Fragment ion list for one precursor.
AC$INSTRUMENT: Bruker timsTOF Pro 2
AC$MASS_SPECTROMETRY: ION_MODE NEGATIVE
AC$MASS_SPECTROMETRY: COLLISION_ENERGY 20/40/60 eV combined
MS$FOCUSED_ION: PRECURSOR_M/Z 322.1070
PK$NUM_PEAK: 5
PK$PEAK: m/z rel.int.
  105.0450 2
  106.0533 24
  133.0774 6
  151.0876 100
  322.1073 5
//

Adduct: [M-H]-
Precursor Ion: C14H17ClN5O2-
Formula: C14H18ClN5O2
Groups: amide, pyrazole, aryl chloride
Name: (2R,3R)-N-[(4-chloro-1-methyl-1H-pyrazol-3-yl)methyl]-2-(1H-pyrazol-4-yl)oxane-3-carboxamide
Smiles: c1(CNC(=O)C2CCCOC2c2cn[nH]c2)nn(C)cc1Cl
